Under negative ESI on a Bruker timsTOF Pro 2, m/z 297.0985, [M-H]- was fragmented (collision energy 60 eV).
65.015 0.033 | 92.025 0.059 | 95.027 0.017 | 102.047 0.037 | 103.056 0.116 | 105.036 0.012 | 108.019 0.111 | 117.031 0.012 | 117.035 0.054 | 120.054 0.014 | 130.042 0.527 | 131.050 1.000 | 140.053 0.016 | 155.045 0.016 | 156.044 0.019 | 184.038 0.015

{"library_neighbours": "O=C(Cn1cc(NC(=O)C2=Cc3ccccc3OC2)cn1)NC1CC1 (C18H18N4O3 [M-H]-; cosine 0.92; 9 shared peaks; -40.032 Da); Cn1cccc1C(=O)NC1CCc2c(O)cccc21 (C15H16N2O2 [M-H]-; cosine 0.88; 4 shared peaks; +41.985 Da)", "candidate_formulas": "C10H15ClN8O (+0.1 ppm), C12H20F2O4S (+2.5 ppm), C15H14N4O3 (-2.7 ppm), C15H19FO3S (+6.3 ppm), C12H24Cl2N2S (+6.9 ppm); 38 CHNOPSFCl formulas within 10 ppm", "formula": "C15H14N4O3", "smiles": "n1cc(NC(=O)C2=Cc3ccccc3OC2)cn1CC(N)=O"}
